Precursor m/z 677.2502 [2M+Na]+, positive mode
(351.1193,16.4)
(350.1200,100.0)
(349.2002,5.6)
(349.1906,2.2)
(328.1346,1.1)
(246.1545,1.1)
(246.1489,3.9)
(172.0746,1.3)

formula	C14H16F3N5O
fragments	350.1200 C14H16F3N5NaO+
instrument	Bruker timsTOF Pro 2
collision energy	20/40/60 eV combined
ccs	248.0
